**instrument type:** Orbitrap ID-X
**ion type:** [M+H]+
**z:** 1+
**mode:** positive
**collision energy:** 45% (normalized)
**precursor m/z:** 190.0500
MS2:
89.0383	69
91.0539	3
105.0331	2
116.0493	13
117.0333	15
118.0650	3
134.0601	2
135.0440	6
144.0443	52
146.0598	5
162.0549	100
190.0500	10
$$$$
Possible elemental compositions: C10H7NO3 (+0.7 ppm), C8H9F2NS (+1.8 ppm), C5H10F3NOS (-4.2 ppm)
Molecular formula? C10H7NO3
Formula, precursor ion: C10H8NO3+
What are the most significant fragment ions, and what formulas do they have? 162.0549 C9H8NO2+; 146.0598 C9H8NO+; 144.0443 C9H6NO+; 118.0650 C8H8N+; 116.0493 C8H6N+
Which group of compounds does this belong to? Organoheterocyclic compounds > Isoquinolines and derivatives
Functional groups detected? carboxylic acid, benzene ring, pyridine
Predicted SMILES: O=C(O)c1cc2ccccc2c(=O)[nH]1
